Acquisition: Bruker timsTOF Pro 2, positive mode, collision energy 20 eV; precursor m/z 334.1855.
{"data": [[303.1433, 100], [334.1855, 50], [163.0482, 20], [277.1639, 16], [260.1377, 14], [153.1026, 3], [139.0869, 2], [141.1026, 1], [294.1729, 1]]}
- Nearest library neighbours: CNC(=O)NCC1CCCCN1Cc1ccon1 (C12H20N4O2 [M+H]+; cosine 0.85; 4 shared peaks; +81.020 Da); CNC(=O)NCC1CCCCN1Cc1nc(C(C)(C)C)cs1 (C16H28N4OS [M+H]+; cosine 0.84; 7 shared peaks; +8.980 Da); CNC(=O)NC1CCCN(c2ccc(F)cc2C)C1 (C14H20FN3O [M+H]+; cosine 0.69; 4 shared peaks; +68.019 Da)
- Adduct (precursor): [M+H]+
- Write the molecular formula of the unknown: C14H22F3N5O
- Double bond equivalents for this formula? 5
- What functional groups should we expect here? tertiary amine, urea, piperidine, pyrazole, trifluoromethyl
- Translate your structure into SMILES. FC(F)(F)c1cc(CN2CCCCC2CNC(=O)NC)n(C)n1
